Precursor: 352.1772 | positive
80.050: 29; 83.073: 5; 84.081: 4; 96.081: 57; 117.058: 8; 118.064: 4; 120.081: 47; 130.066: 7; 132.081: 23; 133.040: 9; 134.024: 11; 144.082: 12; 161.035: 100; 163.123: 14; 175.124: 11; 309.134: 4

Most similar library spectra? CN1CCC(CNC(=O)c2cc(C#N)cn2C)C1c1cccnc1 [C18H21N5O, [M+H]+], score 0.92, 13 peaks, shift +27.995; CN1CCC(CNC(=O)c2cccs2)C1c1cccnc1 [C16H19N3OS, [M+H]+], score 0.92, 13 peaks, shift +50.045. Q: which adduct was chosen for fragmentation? [M+H]+. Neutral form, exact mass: 351.1695. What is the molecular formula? C19H21N5O2. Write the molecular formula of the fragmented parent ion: C19H22N5O2+. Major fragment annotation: 175.124 C11H15N2+; 163.123 C10H15N2+; 161.035 C8H5N2O2+; 144.082 C10H10N+; 132.081 C9H10N+; 120.081 C8H10N+; 96.081 C6H10N+; 80.050 C5H6N+. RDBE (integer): 12. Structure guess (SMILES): c12ncc(C(=O)NCC3CCN(C)C3c3cccnc3)cc1c(C)no2. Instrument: Bruker timsTOF Pro 2. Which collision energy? 40 eV. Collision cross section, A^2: 191.6.
